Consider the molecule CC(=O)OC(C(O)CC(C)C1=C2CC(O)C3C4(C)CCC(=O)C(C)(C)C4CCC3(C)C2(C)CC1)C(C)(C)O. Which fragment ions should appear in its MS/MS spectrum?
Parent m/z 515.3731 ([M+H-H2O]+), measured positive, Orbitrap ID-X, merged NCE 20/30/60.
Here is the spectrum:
95.085 57 C7H11+
97.065 51 C6H9O+
105.070 59 C8H9+
107.085 100 C8H11+
109.101 53 C8H13+
119.085 64 C9H11+
121.101 82 C9H13+
133.101 82 C10H13+
145.101 58 C11H13+
151.112 68 C10H15O+
159.117 52 C12H15+
219.175 55 C15H23O+
